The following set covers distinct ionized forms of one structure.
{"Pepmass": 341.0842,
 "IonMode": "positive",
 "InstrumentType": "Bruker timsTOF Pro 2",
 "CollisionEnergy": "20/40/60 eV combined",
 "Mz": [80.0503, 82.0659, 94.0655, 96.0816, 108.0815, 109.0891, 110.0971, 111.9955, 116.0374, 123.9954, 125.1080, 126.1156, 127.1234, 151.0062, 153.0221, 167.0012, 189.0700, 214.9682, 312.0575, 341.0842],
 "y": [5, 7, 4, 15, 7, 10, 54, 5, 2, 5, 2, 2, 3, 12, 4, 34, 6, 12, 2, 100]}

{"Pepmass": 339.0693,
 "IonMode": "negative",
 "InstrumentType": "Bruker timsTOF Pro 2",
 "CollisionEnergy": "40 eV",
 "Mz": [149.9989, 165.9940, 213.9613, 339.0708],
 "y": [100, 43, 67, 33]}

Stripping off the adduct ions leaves 340.0769 from 341.0842 as [M+H]+, 340.0766 from 339.0693 as [M-H]-.
Question: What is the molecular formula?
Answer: C14H17ClN4O2S
Question: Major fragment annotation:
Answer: from the [M+H]+ precursor, 214.9682 C7H4ClN2O2S+; 151.0062 C7H4ClN2+; 110.0971 C7H12N+; 109.0891 C7H11N+; 96.0816 C6H10N+
Question: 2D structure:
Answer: O=S(=O)(c1c[nH]c2ncc(Cl)cc12)N1CCC2(CCCN2)C1
